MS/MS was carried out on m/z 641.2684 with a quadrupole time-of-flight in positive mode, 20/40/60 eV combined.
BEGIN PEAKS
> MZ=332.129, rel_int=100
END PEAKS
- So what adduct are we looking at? [2M+Na]+
- Composition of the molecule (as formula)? C16H23NO3S
- Deduce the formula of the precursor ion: C32H46N2NaO6S2+
